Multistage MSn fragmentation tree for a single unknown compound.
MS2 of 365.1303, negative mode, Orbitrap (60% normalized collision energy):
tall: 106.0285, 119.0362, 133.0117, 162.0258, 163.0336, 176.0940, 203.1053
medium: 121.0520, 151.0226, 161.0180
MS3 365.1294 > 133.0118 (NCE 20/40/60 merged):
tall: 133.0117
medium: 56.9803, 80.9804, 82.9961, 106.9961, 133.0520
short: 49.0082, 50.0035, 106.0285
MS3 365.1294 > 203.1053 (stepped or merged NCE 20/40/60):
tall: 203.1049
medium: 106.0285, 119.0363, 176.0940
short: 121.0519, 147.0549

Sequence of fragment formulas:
C17H17N8S- -(C8H6N2S)-> C9H11N6-
ADDUCT: [M-H]-
FORMULA: C17H18N8S
SMILES: n1cc(N2CCN(Cc3cn[nH]c3-c3cccs3)CC2)cc2nncn12
NAME: 1-{[3-(THIOPHEN-2-YL)-1H-PYRAZOL-4-YL]METHYL}-4-{[1,2,4]TRIAZOLO[4,3-B]PYRIDAZIN-7-YL}PIPERAZINE
